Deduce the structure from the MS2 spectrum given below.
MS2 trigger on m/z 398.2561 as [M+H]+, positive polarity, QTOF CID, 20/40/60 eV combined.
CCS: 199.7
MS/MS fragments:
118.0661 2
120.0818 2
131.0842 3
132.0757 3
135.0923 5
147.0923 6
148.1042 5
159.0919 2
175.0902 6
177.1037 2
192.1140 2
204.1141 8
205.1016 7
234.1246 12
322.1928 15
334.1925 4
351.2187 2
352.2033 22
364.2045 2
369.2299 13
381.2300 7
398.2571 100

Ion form [M+H]+; neutral M computed as 398.2561 - 1.0073 = 397.2488.
10 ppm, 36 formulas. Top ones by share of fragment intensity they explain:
C19H32FN5O3 -0.2 ppm, 77%
C22H31N5O2 +2.6 ppm, 83%
C17H32ClN9 +4.8 ppm, 75%
Most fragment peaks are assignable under C22H31N5O2, so it is kept (+2.6 ppm, RDBE 10).
MS2 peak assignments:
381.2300 C22H29N4O2+, loss of ammonia (H3N)
369.2299 C21H29N4O2+, loss of CH3N
352.2033 C21H26N3O2+, loss of CH6N2
322.1928 C20H24N3O+, loss of C2H8N2O
234.1246 C12H16N3O2+, loss of C10H16N2
204.1141 C11H14N3O+, loss of C11H18N2O
147.0923 C9H11N2+, loss of C13H21N3O2
Fragment-to-structure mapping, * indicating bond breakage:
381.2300 *C(CNC(=O)Cn1cnc2c1CCNC21CCOCC1)c1ccccc1CC
369.2299 *Cc1c(C2(*)CCOCC2)ncn1CC(=O)NCC(N)c1ccccc1CC
234.1246 *C(=O)Cn1cnc2c1CCNC21CCOCC1
204.1141 *Cn1cnc2c1CCNC21CCOCC1
Structure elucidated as CCc1ccccc1C(N)CNC(=O)Cn1cnc2c1CCNC21CCOCC1; its formula is C22H31N5O2.
